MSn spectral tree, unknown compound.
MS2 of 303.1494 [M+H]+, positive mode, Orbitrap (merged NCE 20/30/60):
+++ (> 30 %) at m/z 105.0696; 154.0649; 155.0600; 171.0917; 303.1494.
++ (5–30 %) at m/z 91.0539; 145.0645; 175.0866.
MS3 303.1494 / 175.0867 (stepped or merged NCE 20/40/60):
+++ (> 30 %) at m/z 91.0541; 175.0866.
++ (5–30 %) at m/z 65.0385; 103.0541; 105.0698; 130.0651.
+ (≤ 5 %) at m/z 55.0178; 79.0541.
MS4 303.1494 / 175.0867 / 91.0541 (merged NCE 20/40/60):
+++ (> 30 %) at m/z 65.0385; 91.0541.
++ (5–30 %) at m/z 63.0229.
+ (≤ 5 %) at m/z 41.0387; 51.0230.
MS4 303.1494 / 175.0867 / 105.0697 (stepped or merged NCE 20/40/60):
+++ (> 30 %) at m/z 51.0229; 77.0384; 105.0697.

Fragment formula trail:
C20H19N2O+, minus C10H8 gives C10H11N2O+, minus C3H4N2O gives C7H7+
C20H19N2O+, minus C10H8 gives C10H11N2O+, minus C2H2N2O gives C8H9+
{"formula": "C20H18N2O", "smiles": "O=C(CCc1ccccc1)NN=Cc1cccc2ccccc12", "name": "N'-(1-naphthylmethylene)-3-phenylpropanohydrazide"}
